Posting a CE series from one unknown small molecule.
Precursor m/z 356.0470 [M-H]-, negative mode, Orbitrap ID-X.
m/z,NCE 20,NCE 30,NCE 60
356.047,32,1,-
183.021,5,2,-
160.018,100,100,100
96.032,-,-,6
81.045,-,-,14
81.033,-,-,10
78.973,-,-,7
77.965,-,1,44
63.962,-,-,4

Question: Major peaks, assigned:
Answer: 160.018 C4H6N3O2S-; 81.045 C4H5N2-; 77.965 NO2S-
Question: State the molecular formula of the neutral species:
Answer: C14H16ClN3O4S
Question: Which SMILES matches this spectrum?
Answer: Cn1cnc(S(=O)(=O)NCC(Cc2ccccc2Cl)C(=O)O)c1
